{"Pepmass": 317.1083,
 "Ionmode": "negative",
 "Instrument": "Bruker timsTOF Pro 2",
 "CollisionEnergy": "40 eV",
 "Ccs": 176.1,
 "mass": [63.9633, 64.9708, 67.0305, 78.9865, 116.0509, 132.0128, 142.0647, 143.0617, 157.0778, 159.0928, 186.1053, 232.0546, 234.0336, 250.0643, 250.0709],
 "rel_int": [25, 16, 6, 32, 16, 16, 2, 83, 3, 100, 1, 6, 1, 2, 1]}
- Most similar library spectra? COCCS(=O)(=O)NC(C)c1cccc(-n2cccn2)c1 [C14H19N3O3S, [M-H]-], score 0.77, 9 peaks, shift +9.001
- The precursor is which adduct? [M-H]-
- Molecular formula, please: C15H18N4O2S
- Product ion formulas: 159.0928 C10H11N2-; 143.0617 C9H7N2-; 78.9865 CH3O2S-; 64.9708 HO2S-; 63.9633 O2S-
- Top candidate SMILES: CC(NS(=O)(=O)CCCC#N)c1cccc(-n2cccn2)c1
